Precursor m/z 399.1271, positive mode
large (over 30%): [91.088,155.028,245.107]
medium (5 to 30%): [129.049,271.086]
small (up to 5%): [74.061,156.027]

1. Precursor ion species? [M+H]+
2. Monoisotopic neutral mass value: 398.1195
3. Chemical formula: C15H22N6O3S2
4. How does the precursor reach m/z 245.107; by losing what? C6H6N2OS
5. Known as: 3-(4,5-dimethyl-1,3-thiazol-2-yl)-1-(3-{[(4,5-dimethyl-1,3-thiazol-2-yl)carbamoyl]amino}-2-hydroxypropyl)urea
6. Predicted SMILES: Cc1nc(NC(=O)NCC(O)CNC(=O)Nc2nc(C)c(C)s2)sc1C
7. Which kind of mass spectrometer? Bruker timsTOF Pro 2
8. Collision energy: 20 eV
9. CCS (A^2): 273.3
